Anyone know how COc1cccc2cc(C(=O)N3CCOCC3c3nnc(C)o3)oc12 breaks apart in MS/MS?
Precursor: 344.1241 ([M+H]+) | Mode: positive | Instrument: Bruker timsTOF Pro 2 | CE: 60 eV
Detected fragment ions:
65.039:3 76.031:3 89.039:75 91.055:22 104.026:6 117.034:59 119.050:100 132.022:8 146.037:2 147.045:9 160.016:8 175.040:93
CCS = 178.7
